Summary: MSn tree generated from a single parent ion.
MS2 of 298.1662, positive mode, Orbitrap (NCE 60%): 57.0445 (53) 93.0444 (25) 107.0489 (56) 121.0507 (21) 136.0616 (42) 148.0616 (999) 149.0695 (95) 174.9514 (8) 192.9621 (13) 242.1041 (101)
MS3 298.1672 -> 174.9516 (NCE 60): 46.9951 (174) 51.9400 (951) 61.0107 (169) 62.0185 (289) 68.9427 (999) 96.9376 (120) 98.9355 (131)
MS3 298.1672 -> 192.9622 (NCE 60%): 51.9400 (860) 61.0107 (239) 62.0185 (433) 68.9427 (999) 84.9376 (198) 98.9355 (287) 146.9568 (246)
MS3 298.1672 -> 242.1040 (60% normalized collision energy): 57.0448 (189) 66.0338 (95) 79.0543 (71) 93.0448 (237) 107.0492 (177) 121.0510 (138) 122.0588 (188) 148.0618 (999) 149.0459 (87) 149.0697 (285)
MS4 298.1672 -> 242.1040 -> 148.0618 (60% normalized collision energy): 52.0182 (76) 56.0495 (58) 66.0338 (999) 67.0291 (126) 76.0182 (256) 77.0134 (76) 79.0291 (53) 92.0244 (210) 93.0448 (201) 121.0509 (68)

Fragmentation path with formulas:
C16H20N5O+ -(C4H8)-> C12H12N5O+ -(C6H6O)-> C6H6N5+
{"adduct": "[M+H]+", "formula": "C16H19N5O", "smiles": "CC(C)(C)n1nc(Cc2ccccc2O)c2c(N)ncnc21", "name": "2OH-BNPP1"}
